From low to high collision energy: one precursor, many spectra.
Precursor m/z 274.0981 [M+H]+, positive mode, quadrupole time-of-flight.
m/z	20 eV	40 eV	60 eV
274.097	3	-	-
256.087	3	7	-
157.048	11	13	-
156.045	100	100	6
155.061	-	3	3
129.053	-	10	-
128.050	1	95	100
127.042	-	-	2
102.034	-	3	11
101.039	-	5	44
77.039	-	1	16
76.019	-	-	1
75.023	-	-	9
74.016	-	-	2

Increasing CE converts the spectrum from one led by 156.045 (C10H6NO+) to one led by 128.050 (C9H6N+).
formula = C17H11N3O
name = N-(3-cyanophenyl)quinoline-8-carboxamide
smiles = c12ncccc1cccc2C(=O)Nc1cccc(C#N)c1
